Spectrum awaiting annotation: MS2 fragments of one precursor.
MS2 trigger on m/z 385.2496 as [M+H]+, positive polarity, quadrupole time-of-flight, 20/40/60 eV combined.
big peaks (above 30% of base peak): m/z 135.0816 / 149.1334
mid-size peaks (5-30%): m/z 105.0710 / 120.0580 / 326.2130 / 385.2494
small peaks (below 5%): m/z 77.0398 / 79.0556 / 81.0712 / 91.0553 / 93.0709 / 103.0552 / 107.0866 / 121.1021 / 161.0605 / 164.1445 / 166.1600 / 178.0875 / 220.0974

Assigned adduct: [M+H]+. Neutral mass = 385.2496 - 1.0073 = 384.2423 Da.
Only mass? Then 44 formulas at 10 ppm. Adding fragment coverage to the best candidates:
C16H32N8OS +0.9 ppm, 100%
C23H32N2O3 +2.7 ppm, 100%
C18H33ClN6O +4.9 ppm, 100%
C17H33N6O2P +5.4 ppm, 100%
C16H29FN8O2 +6.7 ppm, 100%
Tie-break: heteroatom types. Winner C23H32N2O3 (+2.7 ppm, RDBE 9); runner-up C16H32N8OS needs more element kinds.
Candidate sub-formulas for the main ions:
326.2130 C21H28NO2+, loss of C2H5NO
164.1445 C11H18N+, loss of C12H15NO3
149.1334 C11H17+, loss of C12H16N2O3
135.0816 C9H11O+, loss of C14H22N2O2
120.0580 C8H8O+, loss of C15H25N2O2
105.0710 C8H9+, loss of C15H24N2O3
93.0709 C7H9+, loss of C16H24N2O3
Explained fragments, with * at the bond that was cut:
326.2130 *C(CC(=O)NCC12CC3CC(CC(C3)C1)C2)c1ccc(OC)cc1
164.1445 *NCC12CC3CC(CC(C3)C1)C2
149.1334 *CC12CC3CC(CC(C3)C1)C2
135.0816 *CC(*)c1ccc(OC)cc1
The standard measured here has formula C23H32N2O3 and structure COc1ccc(C(CC(=O)NCC23CC4CC(CC(C4)C2)C3)NC(C)=O)cc1.
